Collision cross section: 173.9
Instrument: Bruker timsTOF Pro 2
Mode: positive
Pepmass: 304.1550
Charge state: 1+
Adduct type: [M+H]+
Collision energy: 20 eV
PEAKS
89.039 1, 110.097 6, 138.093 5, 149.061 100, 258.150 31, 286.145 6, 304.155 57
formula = C17H21NO4
smiles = COCc1ccc(C(=O)N2CC3CCCC3(C(=O)O)C2)cc1
